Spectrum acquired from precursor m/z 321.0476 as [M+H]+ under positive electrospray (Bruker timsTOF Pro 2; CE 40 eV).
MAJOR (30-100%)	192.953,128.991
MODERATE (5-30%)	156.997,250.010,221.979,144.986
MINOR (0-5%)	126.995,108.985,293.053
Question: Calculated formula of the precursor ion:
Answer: C12H15ClFN2O3S+
Question: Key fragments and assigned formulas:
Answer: 250.010 C9H10ClFNO2S+; 221.979 C7H6ClFNO2S+; 192.953 C6H3ClFO2S+
Question: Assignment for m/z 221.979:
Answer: C7H6ClFNO2S+
Question: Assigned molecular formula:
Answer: C12H14ClFN2O3S
Question: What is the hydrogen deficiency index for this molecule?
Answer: 6
Question: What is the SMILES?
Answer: CC1C(=O)NCCCN1S(=O)(=O)c1cc(Cl)ccc1F
Question: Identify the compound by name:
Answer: 4-(5-chloro-2-fluorobenzenesulfonyl)-3-methyl-1,4-diazepan-2-one
